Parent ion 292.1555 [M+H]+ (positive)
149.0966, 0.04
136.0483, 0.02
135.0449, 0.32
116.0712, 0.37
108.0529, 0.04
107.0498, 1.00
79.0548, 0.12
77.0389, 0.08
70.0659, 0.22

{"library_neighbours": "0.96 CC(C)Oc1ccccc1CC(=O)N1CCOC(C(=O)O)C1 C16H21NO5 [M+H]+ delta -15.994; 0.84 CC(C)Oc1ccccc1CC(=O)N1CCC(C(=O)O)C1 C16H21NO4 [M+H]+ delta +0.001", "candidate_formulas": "C13H22FNO5 (+0.1 ppm), C16H21NO4 (+4.0 ppm), C14H18FN5O (-4.5 ppm), C11H22ClN5O2 (+6.9 ppm); 17 CHNOPSFCl formulas within 10 ppm", "formula": "C16H21NO4", "diagnostic_ions": "77.0389 = phenyl; 70.0659 = pyrrolinium (proline/pyrrolidine immonium)", "smiles": "CC(C)Oc1ccccc1CC(=O)N1CCCC1C(=O)O", "instrument": "Bruker timsTOF Pro 2", "collision_energy": "40 eV"}
